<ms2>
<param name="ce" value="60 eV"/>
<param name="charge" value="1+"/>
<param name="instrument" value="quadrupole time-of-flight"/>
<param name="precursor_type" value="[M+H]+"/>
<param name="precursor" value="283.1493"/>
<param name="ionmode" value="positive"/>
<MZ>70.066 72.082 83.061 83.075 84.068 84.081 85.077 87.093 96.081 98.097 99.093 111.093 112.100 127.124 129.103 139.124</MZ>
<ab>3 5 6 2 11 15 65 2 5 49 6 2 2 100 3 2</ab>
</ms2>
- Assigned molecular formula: C11H23FN2O3S
- Connectivity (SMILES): CCC(CO)N1CCN(S(=O)(=O)CCCF)CC1
